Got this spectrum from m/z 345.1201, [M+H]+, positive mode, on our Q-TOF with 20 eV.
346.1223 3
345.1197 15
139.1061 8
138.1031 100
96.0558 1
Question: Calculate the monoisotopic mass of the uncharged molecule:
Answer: 344.1119
Question: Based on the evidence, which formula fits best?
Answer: C14H18F2N4O2S
Question: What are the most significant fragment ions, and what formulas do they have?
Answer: 138.1031 C7H12N3+
Question: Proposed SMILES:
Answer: O=S(=O)(NC(c1nnc(C)[nH]1)C(C)C)c1cc(F)c(C)cc1F
